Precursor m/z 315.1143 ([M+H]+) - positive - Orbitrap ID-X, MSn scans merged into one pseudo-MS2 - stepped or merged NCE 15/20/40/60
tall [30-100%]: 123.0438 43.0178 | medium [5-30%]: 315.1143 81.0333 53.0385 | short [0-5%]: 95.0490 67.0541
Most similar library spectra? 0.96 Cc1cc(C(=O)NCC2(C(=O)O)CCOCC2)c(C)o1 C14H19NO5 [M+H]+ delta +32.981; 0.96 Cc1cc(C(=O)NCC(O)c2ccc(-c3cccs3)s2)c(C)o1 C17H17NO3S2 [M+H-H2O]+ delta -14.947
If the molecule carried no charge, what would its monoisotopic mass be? 314.1067
Candidate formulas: C11H23ClN2O4S (+1.0 ppm), C17H15FN2O3 (+1.1 ppm), C9H22N4O4S2 (-3.9 ppm); 27 CHNOPSFCl formulas within 5 ppm
Formula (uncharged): C17H15FN2O3
Note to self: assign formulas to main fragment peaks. 123.0438 C7H7O2+; 81.0333 C5H5O+; 53.0385 C4H5+; 43.0178 C2H3O+
Rings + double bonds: 11
Detected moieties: amide, benzene ring, furan, aryl fluoride
Suggested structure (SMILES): Cc1cc(C(=O)NCc2cc(-c3ccc(F)cc3)on2)c(C)o1
